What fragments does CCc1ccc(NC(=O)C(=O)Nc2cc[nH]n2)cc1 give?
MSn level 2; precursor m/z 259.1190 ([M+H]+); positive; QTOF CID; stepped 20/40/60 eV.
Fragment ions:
tall [>30%]: m/z 84.056 [C3H6N3+],110.036 [C4H4N3O+],122.098 [C8H12N+]
medium [5-30%]: m/z 77.039 [C6H5+],79.055 [C6H7+],82.040 [C3H4N3+],91.055 [C7H7+],93.071 [C7H9+],103.055 [C8H7+],120.082 [C8H10N+],148.077 [C9H10NO+],259.119 [C13H15N4O2+]
short [<5%]: m/z 93.058 [C6H7N+],94.041 [C4H4N3+],94.066 [C6H8N+],105.071 [C8H9+]
CCS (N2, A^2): 168.9
